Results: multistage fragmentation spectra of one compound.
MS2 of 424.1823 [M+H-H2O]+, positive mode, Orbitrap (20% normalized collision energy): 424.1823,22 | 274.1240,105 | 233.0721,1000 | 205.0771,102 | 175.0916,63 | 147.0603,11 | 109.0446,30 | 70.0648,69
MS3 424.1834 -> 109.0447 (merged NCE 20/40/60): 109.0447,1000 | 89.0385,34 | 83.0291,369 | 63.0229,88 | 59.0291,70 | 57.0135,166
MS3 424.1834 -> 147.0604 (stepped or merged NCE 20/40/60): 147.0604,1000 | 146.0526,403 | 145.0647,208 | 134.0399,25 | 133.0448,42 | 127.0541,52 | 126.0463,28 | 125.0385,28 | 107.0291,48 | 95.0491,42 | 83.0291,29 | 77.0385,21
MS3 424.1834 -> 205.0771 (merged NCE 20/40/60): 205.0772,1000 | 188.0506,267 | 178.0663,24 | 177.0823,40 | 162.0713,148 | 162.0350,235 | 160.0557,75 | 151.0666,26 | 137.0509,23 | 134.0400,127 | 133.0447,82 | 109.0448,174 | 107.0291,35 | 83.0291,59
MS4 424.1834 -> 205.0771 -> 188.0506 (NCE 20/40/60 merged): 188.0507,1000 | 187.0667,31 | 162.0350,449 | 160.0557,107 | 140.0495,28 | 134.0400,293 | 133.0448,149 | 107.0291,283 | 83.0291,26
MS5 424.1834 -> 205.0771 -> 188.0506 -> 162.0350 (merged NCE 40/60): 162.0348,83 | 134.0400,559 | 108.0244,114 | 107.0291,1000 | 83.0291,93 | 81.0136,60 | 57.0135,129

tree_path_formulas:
C24H24F2N3O2+ -(C17H18FN3O2)-> C7H6F+
C24H24F2N3O2+ -(C14H16FN3O2)-> C10H8F+
C24H24F2N3O2+ -(C13H14FNO)-> C11H10FN2O+ -(H3N)-> C11H7FNO+ -(C2H2)-> C9H5FNO+
Q: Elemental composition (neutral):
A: C24H25F2N3O3
Q: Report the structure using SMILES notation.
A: Cc1cc(-c2noc(CCC(=O)N3CCCC3CC(O)c3ccc(F)cc3)n2)ccc1F
